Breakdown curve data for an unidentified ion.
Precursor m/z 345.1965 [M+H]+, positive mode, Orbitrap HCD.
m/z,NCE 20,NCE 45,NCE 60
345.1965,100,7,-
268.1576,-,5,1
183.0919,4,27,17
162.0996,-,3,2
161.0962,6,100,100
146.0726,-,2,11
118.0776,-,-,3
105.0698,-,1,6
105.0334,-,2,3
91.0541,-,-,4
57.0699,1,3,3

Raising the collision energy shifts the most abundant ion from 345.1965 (C23H25N2O+) to 161.0962 (C11H13O+).
What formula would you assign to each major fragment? 183.0919 C12H11N2+; 161.0962 C11H13O+; 146.0726 C10H10O+
Formula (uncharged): C23H24N2O
Annotated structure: CC(C)(C)c1ccc(C(=O)Nc2ccc(Nc3ccccc3)cc2)cc1
